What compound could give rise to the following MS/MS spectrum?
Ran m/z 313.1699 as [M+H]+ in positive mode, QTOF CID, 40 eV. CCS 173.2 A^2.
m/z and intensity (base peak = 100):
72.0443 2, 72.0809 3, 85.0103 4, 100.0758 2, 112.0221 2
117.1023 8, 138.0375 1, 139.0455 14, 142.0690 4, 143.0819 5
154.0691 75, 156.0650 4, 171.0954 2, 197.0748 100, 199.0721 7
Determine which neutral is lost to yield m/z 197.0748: C5H12N2O. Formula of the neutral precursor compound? C14H24N4O2S. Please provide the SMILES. CC(NC(=O)NCCc1csc(C(C)C)n1)C(=O)N(C)C.
